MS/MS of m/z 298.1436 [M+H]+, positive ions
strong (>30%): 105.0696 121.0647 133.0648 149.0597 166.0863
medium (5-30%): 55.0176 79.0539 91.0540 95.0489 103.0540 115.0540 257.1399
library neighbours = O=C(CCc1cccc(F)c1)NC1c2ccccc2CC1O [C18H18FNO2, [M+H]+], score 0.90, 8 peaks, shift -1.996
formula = C18H19NO3
precursor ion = C18H20NO3+
smiles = COc1cccc(CC(=O)NC2c3ccccc3CC2O)c1
instrument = Orbitrap ID-X
collision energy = NCE 15/20/60 merged
